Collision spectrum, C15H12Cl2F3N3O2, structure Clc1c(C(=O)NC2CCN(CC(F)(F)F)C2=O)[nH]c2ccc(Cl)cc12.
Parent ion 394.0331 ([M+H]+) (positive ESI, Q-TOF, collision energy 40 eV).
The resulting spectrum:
112.038, 3 <C3H5F3N+> / 138.053, 2 <C5H7F3N+> / 146.042, 4 / 156.961, 3 / 166.047, 10 <C6H7F3NO+> / 181.059, 11 / 183.972, 16 / 209.053, 4 <C7H8F3N2O2+> / 211.967, 100
